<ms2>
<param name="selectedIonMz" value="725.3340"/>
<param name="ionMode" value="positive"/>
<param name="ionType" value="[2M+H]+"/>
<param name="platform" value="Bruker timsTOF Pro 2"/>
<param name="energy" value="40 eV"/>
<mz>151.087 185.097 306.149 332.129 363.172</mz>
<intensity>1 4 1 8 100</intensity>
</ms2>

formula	C22H22N2O3
fragments	363.172 C22H23N2O3+, 332.129 C21H18NO3+, 185.097 C13H13O+
groups	amide; methoxy; benzene ring
smiles	CNC(=O)c1ccc(NC(=O)C(C)c2ccc3cc(OC)ccc3c2)cc1
name	4-[2-(6-methoxynaphthalen-2-yl)propanamido]-N-methylbenzamide
